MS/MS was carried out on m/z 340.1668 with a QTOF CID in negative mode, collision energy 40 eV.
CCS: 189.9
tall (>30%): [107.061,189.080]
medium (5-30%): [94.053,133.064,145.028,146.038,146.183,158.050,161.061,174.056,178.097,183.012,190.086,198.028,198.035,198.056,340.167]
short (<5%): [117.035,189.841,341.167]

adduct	[M-H]-
neutral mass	341.1739
precursor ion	C19H22N3O3-
fragments	189.080 C11H11NO2-; 145.028 C9H5O2-; 107.061 C6H7N2-
formula	C19H23N3O3
rdbe	10
groups	amide; methoxy; benzene ring; furan; pyrazole
smiles	COc1ccc2oc(C(C)NC(=O)Cc3c(C)n[nH]c3C)c(C)c2c1
